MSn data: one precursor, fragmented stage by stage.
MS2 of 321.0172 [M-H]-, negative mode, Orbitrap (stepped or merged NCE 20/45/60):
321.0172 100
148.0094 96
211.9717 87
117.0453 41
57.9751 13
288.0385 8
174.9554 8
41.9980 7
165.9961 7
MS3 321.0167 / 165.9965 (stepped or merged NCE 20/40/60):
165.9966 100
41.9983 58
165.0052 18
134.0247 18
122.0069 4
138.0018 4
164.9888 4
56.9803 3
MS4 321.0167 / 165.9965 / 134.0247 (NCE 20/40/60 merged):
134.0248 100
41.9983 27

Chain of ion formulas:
C14H10FN2O2S2-, minus C7H6FNS gives C7H4NO2S-, minus S gives C7H4NO2-
FORMULA	C14H11FN2O2S2
SMILES	O=S1(=O)N=C(SCc2ccc(F)cc2)Nc2ccccc21
